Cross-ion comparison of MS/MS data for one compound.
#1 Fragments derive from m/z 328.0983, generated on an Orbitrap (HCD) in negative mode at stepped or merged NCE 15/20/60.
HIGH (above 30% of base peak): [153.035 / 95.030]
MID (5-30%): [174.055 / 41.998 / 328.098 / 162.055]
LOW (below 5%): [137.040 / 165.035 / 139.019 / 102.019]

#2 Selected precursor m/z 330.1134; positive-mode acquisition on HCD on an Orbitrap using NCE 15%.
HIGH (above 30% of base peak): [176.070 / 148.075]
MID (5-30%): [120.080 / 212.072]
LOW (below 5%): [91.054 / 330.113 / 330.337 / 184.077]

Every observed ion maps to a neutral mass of 329.1056 from 328.0983 as [M-H]-, 329.1061 from 330.1134 as [M+H]+.
Which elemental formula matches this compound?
C18H16FNO4
For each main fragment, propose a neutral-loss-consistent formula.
from the [M+H]+ precursor, 212.072 C10H11FNO3+; 176.070 C10H10NO2+; 148.075 C9H10NO+; 120.080 C8H10N+
Structure, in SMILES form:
O=C(Cc1ccccc1)NCC(=O)OCC(=O)c1ccc(F)cc1
